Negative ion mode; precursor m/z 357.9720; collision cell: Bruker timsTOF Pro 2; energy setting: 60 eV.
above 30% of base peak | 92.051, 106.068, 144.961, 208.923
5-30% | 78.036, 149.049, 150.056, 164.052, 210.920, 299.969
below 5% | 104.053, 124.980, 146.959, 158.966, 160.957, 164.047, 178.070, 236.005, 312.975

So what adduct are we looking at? [M-H]-
Give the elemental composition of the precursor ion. C14H10Cl2NO4S-
Candidate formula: C14H11Cl2NO4S
Suggested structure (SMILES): O=C(O)Cc1ccc(NS(=O)(=O)c2ccc(Cl)c(Cl)c2)cc1
